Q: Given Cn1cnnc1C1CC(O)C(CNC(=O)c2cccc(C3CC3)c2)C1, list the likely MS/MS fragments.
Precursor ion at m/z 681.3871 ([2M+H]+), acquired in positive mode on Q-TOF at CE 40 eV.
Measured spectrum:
strong (>30%): 341.1984 [C19H25N4O2+]
medium (5-30%): 323.1881 [C19H23N4O+]
Collision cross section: 253.7
